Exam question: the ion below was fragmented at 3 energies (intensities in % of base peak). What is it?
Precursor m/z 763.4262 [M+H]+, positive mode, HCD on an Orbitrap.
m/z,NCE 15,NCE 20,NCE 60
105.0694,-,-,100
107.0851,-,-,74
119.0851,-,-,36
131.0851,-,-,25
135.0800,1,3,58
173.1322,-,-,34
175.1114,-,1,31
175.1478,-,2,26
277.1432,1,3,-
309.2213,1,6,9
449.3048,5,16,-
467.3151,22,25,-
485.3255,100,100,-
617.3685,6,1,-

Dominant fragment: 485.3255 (C30H45O5+) at low energy, 105.0694 (C8H9+) at high energy.
Which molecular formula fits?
C41H62O13
Class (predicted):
Steroids and steroid derivatives
Top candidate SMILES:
CC(C)C1=CC(=O)C(C)(C2C(O)CC3(C)C4CC=C5C(CCC(OC6OCC(O)C(O)C6OC6OC(C)C(O)C(O)C6O)C5(C)C)C4(C)C(=O)CC23C)O1
Assigned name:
Picfeltarraenin IA
